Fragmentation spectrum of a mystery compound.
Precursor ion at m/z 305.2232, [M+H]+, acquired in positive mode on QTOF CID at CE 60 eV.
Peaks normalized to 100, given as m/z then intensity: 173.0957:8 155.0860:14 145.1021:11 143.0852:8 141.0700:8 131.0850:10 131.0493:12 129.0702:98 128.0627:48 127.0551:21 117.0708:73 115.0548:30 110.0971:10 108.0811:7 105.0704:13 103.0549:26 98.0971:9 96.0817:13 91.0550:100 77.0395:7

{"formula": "C18H28N2O2", "smiles": "CCNC(=O)CCN1CCCC(CO)(Cc2ccccc2)C1"}
